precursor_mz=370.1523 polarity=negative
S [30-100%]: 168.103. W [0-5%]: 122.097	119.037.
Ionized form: [M-H]-. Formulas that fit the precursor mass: C18H21N5O4 (+0.6 ppm), C11H18F5N9 (-2.6 ppm), C11H26N5O7P (+7.0 ppm), C15H31ClNO5P (-8.8 ppm); 69 CHNOPSFCl formulas within 10 ppm. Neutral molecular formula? C18H21N5O4. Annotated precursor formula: C18H20N5O4-. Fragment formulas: 168.103 C9H14NO2-, 119.037 C5H3N4-. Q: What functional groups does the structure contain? carboxylic acid; amide; pyrrolidine; pyrimidine. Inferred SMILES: O=C(O)C1CC2CCCCC2N1C(=O)CCc1nc(-c2ncccn2)no1. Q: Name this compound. 1-{3-[3-(pyrimidin-2-yl)-1,2,4-oxadiazol-5-yl]propanoyl}-octahydro-1H-indole-2-carboxylic acid. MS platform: Bruker timsTOF Pro 2. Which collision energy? 60 eV. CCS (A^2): 200.7.
